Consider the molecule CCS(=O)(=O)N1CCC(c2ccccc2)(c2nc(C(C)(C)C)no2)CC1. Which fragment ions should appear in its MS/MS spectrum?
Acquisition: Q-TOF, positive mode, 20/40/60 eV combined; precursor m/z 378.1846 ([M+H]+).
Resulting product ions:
M/Z	Abundance
91.054	9
115.055	2
117.070	3
122.027	5
131.086	30
143.086	4
148.043	14
158.097	10
160.112	5
252.106	28
254.103	2
378.185	100
